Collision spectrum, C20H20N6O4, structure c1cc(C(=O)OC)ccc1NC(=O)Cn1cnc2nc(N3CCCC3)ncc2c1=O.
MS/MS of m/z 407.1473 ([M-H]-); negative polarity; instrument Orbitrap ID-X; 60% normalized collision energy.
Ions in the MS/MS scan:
41.9979,13
135.0314,2
173.0818,6
188.0562,7
203.0922,7
216.0872,100
230.1029,5
